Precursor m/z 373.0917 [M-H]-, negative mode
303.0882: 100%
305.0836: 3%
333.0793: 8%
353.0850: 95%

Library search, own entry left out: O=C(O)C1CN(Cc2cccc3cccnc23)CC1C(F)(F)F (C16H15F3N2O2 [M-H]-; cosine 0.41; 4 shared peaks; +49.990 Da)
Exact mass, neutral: 374.0991
Candidate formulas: C18H13F3N4O2 (-0.2 ppm), C11H22N2O10S (-1.4 ppm), C19H17F2N2O2P (-1.6 ppm), C12H23FN2O6S2 (+2.2 ppm), C16H18F3N2O3P (-4.6 ppm); 70 CHNOPSFCl formulas within 5 ppm
Formula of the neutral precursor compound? C18H13F3N4O2
Formula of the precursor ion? C18H12F3N4O2-
Assign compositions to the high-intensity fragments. 353.0850 C18H11F2N4O2-; 333.0793 C18H10FN4O2-; 303.0882 C17H11N4O2-
Structure, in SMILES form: O=C(Nc1ccc(OC(F)F)cc1F)c1cccc(Nc2ncccn2)c1
Instrument: Orbitrap ID-X
CE: 30% (normalized)
